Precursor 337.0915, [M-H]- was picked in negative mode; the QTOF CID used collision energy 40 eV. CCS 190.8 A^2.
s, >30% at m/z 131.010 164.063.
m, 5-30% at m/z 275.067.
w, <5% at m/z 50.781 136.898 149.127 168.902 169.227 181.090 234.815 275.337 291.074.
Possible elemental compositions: C15H13F3N4O2 (-0.8 ppm), C12H23ClN4OS2 (-4.2 ppm), C14H21Cl2FN2O2 (+7.0 ppm), C15H16F2N4OS (-7.4 ppm); 84 CHNOPSFCl formulas within 10 ppm. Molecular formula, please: C15H13F3N4O2. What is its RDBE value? 10. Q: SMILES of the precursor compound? Nc1nc(O)cc(C2CCN(C(=O)c3cc(F)c(F)cc3F)C2)n1. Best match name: 2-amino-6-[1-(2,4,5-trifluorobenzoyl)pyrrolidin-3-yl]pyrimidin-4-ol.
